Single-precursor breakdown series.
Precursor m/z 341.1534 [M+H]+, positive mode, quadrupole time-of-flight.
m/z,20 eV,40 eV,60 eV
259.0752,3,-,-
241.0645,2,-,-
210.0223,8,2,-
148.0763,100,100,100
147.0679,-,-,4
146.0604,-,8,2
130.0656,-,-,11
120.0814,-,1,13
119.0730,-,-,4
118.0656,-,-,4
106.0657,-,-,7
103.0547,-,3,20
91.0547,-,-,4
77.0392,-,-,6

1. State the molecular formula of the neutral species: C16H24N2O4S
2. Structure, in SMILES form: c1ccc(NS(=O)(=O)N(C)C2CCCCC2)cc1CCC(=O)O
